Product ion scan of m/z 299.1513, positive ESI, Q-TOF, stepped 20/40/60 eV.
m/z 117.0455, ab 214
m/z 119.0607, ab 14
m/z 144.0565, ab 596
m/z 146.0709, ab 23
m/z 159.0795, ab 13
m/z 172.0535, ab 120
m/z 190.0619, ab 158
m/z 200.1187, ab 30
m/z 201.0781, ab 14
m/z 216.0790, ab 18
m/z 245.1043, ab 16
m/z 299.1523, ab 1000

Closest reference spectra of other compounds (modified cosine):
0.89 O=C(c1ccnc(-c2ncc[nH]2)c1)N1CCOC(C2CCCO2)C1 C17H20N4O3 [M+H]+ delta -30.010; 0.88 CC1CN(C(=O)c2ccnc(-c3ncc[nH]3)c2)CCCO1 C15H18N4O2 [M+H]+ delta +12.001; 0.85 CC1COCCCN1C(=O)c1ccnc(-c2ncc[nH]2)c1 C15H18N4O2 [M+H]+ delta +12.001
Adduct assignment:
[M+H]+
Elemental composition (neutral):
C16H18N4O2
Which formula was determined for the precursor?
C16H19N4O2+
Functional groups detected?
amide; pyridine; morpholine; imidazole
Annotated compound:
2-cyclopropyl-4-[2-(1H-imidazol-2-yl)pyridine-4-carbonyl]morpholine
Candidate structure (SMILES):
O=C(c1ccnc(-c2ncc[nH]2)c1)N1CCOC(C2CC2)C1
